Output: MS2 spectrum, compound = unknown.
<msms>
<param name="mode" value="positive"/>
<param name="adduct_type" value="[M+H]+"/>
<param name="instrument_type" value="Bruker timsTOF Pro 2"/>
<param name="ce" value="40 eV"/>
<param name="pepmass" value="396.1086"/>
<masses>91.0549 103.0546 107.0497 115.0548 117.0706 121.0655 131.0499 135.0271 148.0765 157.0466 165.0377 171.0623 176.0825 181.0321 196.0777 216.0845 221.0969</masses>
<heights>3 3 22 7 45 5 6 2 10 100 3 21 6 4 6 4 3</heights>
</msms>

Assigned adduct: [M+H]+. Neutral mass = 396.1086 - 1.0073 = 395.1013 Da.
Formula: C19H19F2NO4S, +2.6 ppm, RDBE 10 (one of 165 candidates at 10 ppm).
Fragments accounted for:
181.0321 C9H9O2S+, loss of C10H11F2NO2
176.0825 C11H12O2+, loss of C8H8F2NO2S
171.0623 C9H9F2O+, loss of C10H11NO3S
157.0466 C8H7F2O+, loss of C11H13NO3S
107.0497 C7H7O+, loss of C12H13F2NO3S; hydroxybenzyl
Substructures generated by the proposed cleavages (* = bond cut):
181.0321 *C1CS(=O)(=O)Cc2ccccc21
171.0623 *CCc1ccc(OC(F)F)cc1
157.0466 *Cc1ccc(OC(F)F)cc1
107.0497 *Cc1ccc(O*)cc1
Answer: C19H19F2NO4S, O=C(CCc1ccc(OC(F)F)cc1)NC1CS(=O)(=O)Cc2ccccc21
